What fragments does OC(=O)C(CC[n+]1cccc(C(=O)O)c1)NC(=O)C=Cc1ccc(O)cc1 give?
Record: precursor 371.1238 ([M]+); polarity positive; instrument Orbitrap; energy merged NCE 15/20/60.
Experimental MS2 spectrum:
30-100%: 248.0919, 147.0441
5-30%: 202.0865, 172.0759, 371.1241, 119.0492
0-5%: 146.0602, 91.0542, 118.0652
